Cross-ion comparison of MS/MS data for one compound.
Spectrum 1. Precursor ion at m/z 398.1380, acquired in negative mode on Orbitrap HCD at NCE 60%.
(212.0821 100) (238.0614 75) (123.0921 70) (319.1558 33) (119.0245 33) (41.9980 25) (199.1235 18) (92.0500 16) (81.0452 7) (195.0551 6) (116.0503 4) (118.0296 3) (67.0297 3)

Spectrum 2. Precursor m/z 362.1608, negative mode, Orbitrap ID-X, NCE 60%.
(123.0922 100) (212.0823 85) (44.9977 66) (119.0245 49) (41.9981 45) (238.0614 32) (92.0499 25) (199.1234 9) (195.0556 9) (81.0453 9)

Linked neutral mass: 363.1686 from 398.1380 as [M+Cl]-; 363.1681 from 362.1608 as [M-H]-
1. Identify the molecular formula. C20H21N5O2
2. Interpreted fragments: from the [M+Cl]- precursor, 238.0614 C13H8N3O2-, 212.0821 C12H10N3O-, 123.0921 C7H11N2-, 119.0245 C6H3N2O-, 41.9980 CNO-
3. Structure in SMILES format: CC(C)(C)c1cc(C(=O)Nc2cccc(C(=O)Nc3ccncc3)c2)n[nH]1
